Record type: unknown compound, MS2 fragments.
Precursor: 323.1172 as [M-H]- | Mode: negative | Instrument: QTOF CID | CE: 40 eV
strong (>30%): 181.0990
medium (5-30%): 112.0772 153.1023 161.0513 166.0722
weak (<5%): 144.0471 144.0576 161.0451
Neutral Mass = 324.1241
Precursor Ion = C16H20ClN2O3-
Formula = C16H21ClN2O3
Smiles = COc1cc(Cl)ccc1C(=O)NC(C)C(=O)NC1CCCC1
Name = 2-[(4-chloro-2-methoxyphenyl)formamido]-N-cyclopentylpropanamide
